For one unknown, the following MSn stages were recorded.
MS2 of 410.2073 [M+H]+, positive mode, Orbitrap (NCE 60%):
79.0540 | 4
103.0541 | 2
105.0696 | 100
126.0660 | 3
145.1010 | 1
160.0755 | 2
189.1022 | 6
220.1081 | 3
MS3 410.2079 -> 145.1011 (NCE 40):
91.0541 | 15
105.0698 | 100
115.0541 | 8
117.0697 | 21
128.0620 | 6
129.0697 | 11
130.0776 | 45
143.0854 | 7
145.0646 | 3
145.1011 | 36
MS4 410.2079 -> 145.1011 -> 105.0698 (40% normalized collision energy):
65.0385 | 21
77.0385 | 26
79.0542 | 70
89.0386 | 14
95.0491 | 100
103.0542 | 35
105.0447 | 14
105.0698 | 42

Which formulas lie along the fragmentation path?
C23H28N3O4+ -(C12H15N3O4)-> C11H13+ -(C3H4)-> C8H9+
FORMULA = C23H27N3O4
CLASS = Phenoxyacetic acid derivatives
SMILES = C(c1ccc(C)cc1)n1nc(CCCc2ccc(OC(C)(C)C(=O)O)cc2)[nH]c1=O
